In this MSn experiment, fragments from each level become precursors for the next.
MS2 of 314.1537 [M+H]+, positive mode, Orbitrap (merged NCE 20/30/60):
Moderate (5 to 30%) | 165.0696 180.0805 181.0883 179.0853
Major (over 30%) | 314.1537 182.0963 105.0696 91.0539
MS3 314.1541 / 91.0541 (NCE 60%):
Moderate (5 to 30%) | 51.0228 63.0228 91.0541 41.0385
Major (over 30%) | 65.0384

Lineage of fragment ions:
C22H20NO+, minus C15H13NO gives C7H7+
Chemical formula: C22H19NO. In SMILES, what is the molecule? O=C(CCc1ccccc1)Nc1ccc2c(c1)Cc1ccccc1-2.
